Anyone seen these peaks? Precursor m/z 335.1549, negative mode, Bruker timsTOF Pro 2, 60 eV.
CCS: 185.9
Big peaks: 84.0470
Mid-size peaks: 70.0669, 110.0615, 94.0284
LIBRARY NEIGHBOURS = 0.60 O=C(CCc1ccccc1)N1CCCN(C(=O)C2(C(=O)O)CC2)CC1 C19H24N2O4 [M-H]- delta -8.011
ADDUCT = [M-H]-
FORMULA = C16H24N4O2S
FRAGMENTS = 110.0615 C6H8NO-, 94.0284 C5H4NO-, 84.0470 C4H6NO-, 70.0669 C4H8N-
SMILES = CCCc1csc(NC(=O)N2CCCN(C(=O)C3CC3)CC2)n1
